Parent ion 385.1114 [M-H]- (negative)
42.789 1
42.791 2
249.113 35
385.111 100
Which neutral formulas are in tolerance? C16H29Cl2O4P (+1.6 ppm), C18H20F2O7 (+2.5 ppm), C22H18N4OS (-3.8 ppm); 72 CHNOPSFCl formulas within 5 ppm. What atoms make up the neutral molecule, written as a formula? C22H18N4OS. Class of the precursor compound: Thioethers / Aryl thioethers. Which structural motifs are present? amide, benzene ring, pyridine, pyrazole. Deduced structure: CNC(=O)c1ccccc1Sc1ccc2c(C=Cc3ccccn3)n[nH]c2c1. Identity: Axitinib. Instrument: Orbitrap ID-X. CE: 20% (normalized).
